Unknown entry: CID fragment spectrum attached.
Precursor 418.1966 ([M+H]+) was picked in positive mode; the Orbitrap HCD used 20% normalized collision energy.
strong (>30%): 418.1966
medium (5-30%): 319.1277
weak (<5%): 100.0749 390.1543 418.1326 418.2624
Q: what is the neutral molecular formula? C21H27N3O6. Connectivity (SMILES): COc1ccc(NC(=O)Cn2cc(OC)c(=O)cc2CN2CCOCC2)cc1OC.
